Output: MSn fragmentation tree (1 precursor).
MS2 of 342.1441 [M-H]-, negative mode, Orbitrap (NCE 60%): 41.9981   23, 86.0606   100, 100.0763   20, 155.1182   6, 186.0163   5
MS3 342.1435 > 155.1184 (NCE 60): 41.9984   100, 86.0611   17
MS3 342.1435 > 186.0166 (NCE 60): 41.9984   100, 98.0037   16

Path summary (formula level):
C16H19F3N3O2- -(C8H4F3NO)-> C8H15N2O-
Q: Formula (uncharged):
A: C16H20F3N3O2
Q: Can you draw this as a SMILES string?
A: CC(C)C(=O)N1CCN(C(=O)Nc2ccccc2C(F)(F)F)CC1
